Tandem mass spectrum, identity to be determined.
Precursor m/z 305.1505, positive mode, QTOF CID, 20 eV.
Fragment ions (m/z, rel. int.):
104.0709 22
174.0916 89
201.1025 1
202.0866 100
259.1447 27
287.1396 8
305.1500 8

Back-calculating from [M+H]+, 305.1505 - 1.0073 yields a neutral mass of 304.1432 Da.
With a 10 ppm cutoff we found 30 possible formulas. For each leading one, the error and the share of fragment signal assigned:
C16H20N2O4 +3.0 ppm, 100%
C10H21N6O3P +6.4 ppm, 86%
C9H17FN8O3 +8.1 ppm, 86%
Note: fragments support C16H20N2O4 best. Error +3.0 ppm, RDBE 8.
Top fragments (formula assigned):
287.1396 C16H19N2O3+, loss of water (H2O)
259.1447 C15H19N2O2+, loss of formic acid (or H2O + CO) (CH2O2)
202.0866 C12H12NO2+, loss of C4H9NO2
174.0916 C11H12NO+, loss of C5H9NO3
104.0709 C4H10NO2+, loss of C12H11NO2
Structural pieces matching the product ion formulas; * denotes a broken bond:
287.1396 *C(=O)C(C)(C)NC(=O)Cc1ccc(N2CCCC2=O)cc1
259.1447 *C(C)(C)NC(=O)Cc1ccc(N2CCCC2=O)cc1
202.0866 *C(=O)Cc1ccc(N2CCCC2=O)cc1
174.0916 *Cc1ccc(N2CCCC2=O)cc1
So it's CC(C)(NC(=O)Cc1ccc(N2CCCC2=O)cc1)C(=O)O, which fits C16H20N2O4.
